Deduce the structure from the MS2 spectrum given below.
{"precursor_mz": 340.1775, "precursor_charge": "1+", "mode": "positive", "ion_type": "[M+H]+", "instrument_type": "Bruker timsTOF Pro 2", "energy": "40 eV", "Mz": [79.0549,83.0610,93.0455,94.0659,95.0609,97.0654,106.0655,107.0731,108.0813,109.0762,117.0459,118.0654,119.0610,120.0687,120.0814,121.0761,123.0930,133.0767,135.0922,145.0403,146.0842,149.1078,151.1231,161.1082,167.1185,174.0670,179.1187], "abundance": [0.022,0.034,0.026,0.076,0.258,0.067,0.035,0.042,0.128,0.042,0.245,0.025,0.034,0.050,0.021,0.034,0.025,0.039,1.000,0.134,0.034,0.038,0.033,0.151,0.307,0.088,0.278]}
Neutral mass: 339.1695. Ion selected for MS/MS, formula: C18H22N5O2+. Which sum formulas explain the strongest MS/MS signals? 179.1187 C10H15N2O+, 167.1185 C9H15N2O+, 135.0922 C8H11N2+, 117.0459 C7H5N2+, 95.0609 C5H7N2+. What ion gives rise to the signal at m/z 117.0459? C7H5N2+. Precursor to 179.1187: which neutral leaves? C8H7N3O. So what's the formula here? C18H21N5O2. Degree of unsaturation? 11. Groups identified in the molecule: amide; nitrile; pyridine; pyrazole. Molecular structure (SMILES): Cc1nc(C(=O)NCC2CCCOC2c2cnn(C)c2)ccc1C#N.
